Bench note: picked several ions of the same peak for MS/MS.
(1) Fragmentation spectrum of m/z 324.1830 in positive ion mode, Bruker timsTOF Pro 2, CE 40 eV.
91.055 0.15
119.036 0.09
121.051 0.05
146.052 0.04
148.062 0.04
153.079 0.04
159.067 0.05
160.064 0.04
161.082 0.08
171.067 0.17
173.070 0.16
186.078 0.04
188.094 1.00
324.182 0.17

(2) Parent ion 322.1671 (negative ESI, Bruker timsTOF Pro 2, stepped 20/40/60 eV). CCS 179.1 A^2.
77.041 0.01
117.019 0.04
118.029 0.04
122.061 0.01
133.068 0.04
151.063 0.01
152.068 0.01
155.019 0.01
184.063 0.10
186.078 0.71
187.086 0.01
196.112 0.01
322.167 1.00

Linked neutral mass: 323.1757 from 324.1830 as [M+H]+, 323.1744 from 322.1671 as [M-H]-
1. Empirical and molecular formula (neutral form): C18H21N5O
2. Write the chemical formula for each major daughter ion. from the [M+H]+ precursor, 188.094 C9H10N5+; 171.067 C9H7N4+; 161.082 C8H9N4+; 119.036 C5H3N4+; 91.055 C7H7+
3. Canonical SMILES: O(CCCc1ccccc1)C1CCN(c2ncnc3nc[nH]c23)C1
